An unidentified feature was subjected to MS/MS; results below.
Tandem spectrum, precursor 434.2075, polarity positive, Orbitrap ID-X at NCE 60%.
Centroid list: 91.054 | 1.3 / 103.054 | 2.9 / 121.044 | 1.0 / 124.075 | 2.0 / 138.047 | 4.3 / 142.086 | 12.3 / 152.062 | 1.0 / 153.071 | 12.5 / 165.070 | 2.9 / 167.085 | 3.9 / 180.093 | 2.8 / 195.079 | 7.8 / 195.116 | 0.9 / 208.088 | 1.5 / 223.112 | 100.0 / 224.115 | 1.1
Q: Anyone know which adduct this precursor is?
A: [M+H]+
Q: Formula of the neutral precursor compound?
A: C25H27N3O4
Q: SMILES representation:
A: CC1Cc2cc(-c3ccc(CNC(=O)C4CCC5(CC4)NC(=O)NC5=O)cc3)ccc2O1
